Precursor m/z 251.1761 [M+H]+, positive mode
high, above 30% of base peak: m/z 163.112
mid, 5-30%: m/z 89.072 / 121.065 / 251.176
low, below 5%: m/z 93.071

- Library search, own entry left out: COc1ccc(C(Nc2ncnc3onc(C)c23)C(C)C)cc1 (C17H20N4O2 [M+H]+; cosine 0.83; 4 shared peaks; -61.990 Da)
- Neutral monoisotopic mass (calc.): 250.1681
- Formula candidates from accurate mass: C14H22N2O2 (+2.8 ppm), C12H27O3P (-3.8 ppm), C9H23ClN6 (+6.2 ppm); 7 CHNOPSFCl formulas within 10 ppm
- Assigned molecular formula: C14H22N2O2
- Which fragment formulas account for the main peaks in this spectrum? 163.112 C11H15O+, 121.065 C8H9O+, 89.072 C3H9N2O+
- Index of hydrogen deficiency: 5
- Deduced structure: CCNC(=O)NC(C)c1cccc(OC(C)C)c1
- Instrument: Bruker timsTOF Pro 2
- Collision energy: 20 eV
- Collision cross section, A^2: 163.3
